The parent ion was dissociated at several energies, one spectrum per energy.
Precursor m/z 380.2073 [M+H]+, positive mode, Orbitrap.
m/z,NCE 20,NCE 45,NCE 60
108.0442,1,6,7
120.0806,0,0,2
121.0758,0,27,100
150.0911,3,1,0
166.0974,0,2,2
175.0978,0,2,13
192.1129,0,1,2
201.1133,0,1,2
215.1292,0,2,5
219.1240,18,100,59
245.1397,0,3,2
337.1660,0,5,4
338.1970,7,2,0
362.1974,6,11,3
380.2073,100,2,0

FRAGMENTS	362.1974 C21H24N5O+; 219.1240 C11H15N4O+; 175.0978 C9H11N4+
FORMULA	C21H25N5O2
SMILES	CC(=O)c1ccc(N2CCN(C(=O)c3cc(N4CCCC4)ncn3)CC2)cc1
